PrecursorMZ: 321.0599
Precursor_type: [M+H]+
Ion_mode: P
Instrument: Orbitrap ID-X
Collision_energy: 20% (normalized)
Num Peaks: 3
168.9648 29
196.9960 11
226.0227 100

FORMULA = C15H17BrN2O
SMILES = CC(CNCc1ccc(Br)cc1)Oc1ccccn1
